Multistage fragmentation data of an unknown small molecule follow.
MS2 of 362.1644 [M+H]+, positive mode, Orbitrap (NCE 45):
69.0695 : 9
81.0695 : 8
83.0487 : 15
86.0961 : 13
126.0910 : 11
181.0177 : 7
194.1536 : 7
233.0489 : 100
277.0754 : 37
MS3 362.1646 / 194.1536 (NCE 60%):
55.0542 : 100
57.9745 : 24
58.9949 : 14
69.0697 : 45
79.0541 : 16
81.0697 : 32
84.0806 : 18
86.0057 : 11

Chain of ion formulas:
C17H24N5O2S+, minus C5H4N4OS gives C12H20NO+
What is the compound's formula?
C17H23N5O2S
Structure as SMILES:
C1CN(c2nnc(-c3ccon3)s2)CCC1CC(=O)NC1CCCC1
